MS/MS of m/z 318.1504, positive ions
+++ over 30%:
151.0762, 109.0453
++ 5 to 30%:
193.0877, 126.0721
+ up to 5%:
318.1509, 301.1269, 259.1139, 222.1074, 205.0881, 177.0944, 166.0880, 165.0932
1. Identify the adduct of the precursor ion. [M+H]+
2. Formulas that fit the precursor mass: C18H20FNO3 (+1.3 ppm), C12H26Cl2FN3O (-1.8 ppm), C13H26F3NS2 (-8.7 ppm); 38 CHNOPSFCl formulas within 10 ppm
3. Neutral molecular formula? C18H20FNO3
4. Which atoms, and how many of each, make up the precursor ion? C18H21FNO3+
5. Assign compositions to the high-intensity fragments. 205.0881 C12H13O3+; 193.0877 C11H13O3+; 126.0721 C7H9FN+; 109.0453 C7H6F+
6. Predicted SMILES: COc1ccc(CCC(=O)NCc2ccc(F)cc2)cc1OC
7. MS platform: Bruker timsTOF Pro 2
8. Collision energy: 20 eV
9. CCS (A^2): 177.1
